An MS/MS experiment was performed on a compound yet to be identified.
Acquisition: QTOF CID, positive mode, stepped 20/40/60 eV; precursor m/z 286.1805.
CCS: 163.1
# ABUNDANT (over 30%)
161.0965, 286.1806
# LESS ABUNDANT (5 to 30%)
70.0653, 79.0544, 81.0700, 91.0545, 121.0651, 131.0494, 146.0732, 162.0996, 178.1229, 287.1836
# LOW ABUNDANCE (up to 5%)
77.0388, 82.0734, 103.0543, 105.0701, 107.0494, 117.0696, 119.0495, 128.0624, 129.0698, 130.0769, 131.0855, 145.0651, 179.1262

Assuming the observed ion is [M+H-NH3]+, M is 286.1805 + 16.0193 = 302.1998 Da.
Of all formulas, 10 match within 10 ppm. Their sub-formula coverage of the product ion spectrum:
C18H26N2O2 +1.1 ppm, 83%
C13H27ClN6 +4.0 ppm, 55%
C11H23FN8O +6.2 ppm, 77%
C18H26N2O2 (+1.1 ppm, RDBE 7) gives the best fit to the product ions.
Taking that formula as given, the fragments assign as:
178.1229 C11H16NO+, loss of C7H8O
161.0965 C11H13O+, loss of C7H11NO
146.0732 C10H10O+, loss of C8H14NO
131.0494 C9H7O+, loss of C9H17NO
121.0651 C8H9O+, loss of C10H15NO
91.0545 C7H7+, loss of C11H17NO2; benzyl/tropylium
81.0700 C6H9+, loss of C12H15NO2
79.0544 C6H7+, loss of C12H17NO2
70.0653 C4H8N+, loss of C14H16O2; pyrrolinium (proline/pyrrolidine immonium)
The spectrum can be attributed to 3-[2-(2-methoxyphenyl)pyrrolidine-1-carbonyl]cyclohexan-1-amine, C18H26N2O2, COc1ccccc1C1CCCN1C(=O)C1CCCC(N)C1.
